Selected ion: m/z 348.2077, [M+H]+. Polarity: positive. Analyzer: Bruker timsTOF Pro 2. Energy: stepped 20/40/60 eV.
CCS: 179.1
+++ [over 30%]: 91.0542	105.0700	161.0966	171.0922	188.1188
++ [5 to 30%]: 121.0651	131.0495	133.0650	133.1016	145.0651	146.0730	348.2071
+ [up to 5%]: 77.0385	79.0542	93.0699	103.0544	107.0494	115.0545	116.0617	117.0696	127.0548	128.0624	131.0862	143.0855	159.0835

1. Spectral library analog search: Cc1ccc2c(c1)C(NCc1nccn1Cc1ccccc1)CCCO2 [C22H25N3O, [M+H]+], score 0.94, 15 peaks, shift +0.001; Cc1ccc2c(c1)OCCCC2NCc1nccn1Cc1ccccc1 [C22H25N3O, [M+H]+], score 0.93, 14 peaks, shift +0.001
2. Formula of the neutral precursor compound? C22H25N3O
3. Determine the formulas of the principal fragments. 188.1188 C11H14N3+, 171.0922 C11H11N2+, 161.0966 C11H13O+, 105.0700 C8H9+, 91.0542 C7H7+
4. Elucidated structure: Cc1cccc2c1OCCCC2NCc1nccn1Cc1ccccc1
